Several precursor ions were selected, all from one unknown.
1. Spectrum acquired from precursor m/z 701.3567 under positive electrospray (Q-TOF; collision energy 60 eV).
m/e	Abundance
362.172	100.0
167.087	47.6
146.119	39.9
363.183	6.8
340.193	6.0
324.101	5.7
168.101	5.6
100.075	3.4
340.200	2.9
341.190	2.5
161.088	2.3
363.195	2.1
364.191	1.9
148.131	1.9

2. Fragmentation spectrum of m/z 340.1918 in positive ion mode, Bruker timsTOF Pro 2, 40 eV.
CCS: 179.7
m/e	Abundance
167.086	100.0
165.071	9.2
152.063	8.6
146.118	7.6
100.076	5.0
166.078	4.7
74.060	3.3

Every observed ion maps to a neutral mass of 339.1837 from 701.3567 as [2M+Na]+; 339.1845 from 340.1918 as [M+H]+.
Best-fit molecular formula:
C21H25NO3
Determine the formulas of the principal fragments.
from the [2M+Na]+ precursor, 362.172 C21H25NNaO3+; 168.101 C9H14NO2+; 167.087 C13H11+; 146.119 C7H16NO2+; 100.075 C5H10NO+
Annotation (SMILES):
CCOCC1CN(C(=O)C(c2ccccc2)c2ccccc2)CCO1
